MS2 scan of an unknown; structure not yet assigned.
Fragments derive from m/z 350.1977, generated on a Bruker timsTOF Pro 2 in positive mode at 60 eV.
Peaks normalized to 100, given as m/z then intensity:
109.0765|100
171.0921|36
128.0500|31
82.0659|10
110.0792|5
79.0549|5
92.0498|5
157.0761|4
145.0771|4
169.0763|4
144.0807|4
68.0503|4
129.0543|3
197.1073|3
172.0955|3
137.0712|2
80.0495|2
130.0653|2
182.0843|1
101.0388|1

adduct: [M+H]+
formula: C20H23N5O
smiles: Cc1cc(C)n(CC(=O)N2CCN(c3ccc4ccccc4n3)CC2)n1
